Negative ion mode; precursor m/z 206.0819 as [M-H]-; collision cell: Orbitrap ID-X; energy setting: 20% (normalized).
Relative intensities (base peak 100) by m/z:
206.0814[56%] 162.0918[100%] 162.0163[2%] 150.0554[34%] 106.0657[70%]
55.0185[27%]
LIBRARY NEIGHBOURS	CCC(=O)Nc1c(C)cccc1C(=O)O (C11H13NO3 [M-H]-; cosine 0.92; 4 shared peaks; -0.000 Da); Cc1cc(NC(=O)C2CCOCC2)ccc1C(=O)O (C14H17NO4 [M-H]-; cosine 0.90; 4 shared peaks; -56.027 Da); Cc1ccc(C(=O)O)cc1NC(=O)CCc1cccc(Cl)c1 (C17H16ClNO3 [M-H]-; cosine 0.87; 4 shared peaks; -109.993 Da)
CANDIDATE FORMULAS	C9H15F2NS (-0.7 ppm), C11H13NO3 (-1.8 ppm), C6H14ClN5O (+2.4 ppm), C5H14N5O2P (+3.2 ppm)
FORMULA	C11H13NO3
FRAGMENTS	162.0918 C10H12NO-; 150.0554 C8H8NO2-; 106.0657 C7H8N-
RDBE	6
GROUPS	carboxylic acid; amide; benzene ring
SMILES	CCC(=O)Nc1ccc(C)cc1C(=O)O
